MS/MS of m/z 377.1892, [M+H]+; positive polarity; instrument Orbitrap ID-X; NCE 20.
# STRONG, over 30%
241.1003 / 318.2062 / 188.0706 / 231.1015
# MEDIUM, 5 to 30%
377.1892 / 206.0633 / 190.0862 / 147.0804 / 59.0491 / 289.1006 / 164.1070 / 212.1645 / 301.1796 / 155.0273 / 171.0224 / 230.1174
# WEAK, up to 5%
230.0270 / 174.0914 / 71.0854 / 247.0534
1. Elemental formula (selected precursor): C20H29N2O3S+
2. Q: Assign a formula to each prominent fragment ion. 318.2062 C19H28NO3+; 241.1003 C11H17N2O2S+; 231.1015 C14H15O3+
3. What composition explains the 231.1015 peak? C14H15O3+
4. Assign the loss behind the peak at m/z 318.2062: CHNS
5. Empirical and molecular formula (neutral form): C20H28N2O3S
6. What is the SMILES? C1(C(=O)OCCCCC)=C(C)NC(=S)NC1c1ccccc1OCCC
